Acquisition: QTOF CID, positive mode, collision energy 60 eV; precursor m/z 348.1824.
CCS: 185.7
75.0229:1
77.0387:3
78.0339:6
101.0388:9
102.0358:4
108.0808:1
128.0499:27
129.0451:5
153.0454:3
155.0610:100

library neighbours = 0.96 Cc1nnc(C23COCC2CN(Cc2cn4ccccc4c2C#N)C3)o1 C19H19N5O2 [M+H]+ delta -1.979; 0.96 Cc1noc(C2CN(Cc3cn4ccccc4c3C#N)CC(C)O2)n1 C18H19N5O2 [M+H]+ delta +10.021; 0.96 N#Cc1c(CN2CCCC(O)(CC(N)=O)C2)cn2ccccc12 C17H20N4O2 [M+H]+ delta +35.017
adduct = [M+H]+
neutral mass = 347.1746
formula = C20H21N5O
groups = tertiary amine; nitrile; pyridine; pyrrolidine
smiles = Cc1nnc(C23CCCC2CN(Cc2cn4ccccc4c2C#N)C3)o1
